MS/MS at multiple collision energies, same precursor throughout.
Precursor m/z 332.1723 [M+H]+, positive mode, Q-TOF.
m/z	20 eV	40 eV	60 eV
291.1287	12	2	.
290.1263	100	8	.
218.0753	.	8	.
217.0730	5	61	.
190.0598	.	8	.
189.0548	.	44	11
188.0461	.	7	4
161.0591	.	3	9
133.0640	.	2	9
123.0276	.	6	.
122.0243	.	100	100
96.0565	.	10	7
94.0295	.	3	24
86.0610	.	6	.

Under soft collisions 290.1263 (C13H16N5O3+) leads; under hard collisions 122.0243 (C6H4NO2+) leads.
- Exercise: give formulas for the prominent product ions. 290.1263 C13H16N5O3+, 217.0730 C10H9N4O2+, 122.0243 C6H4NO2+, 96.0565 C4H6N3+, 94.0295 C5H4NO+
- What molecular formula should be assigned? C16H21N5O3
- Structure, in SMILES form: c1cc(C(=O)Nc2cnn(CC(=O)N(C)C)c2)cnc1OC(C)C
- Name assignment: N-{1-[(dimethylcarbamoyl)methyl]-1H-pyrazol-4-yl}-6-(propan-2-yloxy)pyridine-3-carboxamide
